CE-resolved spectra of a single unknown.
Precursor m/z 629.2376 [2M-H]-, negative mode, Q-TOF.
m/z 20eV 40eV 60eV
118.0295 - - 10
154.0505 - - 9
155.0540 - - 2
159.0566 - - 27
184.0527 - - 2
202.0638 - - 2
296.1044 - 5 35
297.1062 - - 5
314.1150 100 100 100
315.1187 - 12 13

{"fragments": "314.1150 C16H16N3O4-, 296.1044 C16H14N3O3-, 159.0566 C9H7N2O-", "formula": "C16H17N3O4", "smiles": "O=C(NC1CCC(C(=O)O)C1)c1cc(-c2ccccc2O)[nH]n1", "name": "(1R,3S)-3-[5-(2-hydroxyphenyl)-1H-pyrazole-3-amido]cyclopentane-1-carboxylic acid"}
